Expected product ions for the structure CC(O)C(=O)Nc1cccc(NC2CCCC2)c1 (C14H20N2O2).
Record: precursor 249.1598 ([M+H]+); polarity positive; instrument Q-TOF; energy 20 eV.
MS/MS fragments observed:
peaks = [(109.0768, 155, "C6H9N2+"), (135.0923, 105, "C8H11N2+"), (163.0874, 231, "C9H11N2O+"), (181.0979, 999, "C9H13N2O2+"), (249.1610, 96, "C14H21N2O2+")]
Collision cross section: 163.8
